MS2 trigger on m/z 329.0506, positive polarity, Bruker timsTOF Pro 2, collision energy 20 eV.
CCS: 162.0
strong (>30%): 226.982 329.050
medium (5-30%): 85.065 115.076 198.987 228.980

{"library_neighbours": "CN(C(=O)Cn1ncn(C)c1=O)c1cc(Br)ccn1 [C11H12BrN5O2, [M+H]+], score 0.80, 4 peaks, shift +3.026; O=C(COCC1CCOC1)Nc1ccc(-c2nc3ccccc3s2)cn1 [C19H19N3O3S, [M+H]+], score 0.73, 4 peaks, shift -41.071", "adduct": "[M+H]+", "formula": "C13H17BrN2O3", "fragments": "226.982 C8H8BrN2O+; 198.987 C7H8BrN2+; 115.076 C6H11O2+; 85.065 C5H9O+", "groups": "amide, pyridine, aryl bromide", "smiles": "Cc1ccnc(NC(=O)COCC2CCCO2)c1Br", "name": "N-(3-bromo-4-methylpyridin-2-yl)-2-[(oxolan-2-yl)methoxy]acetamide"}
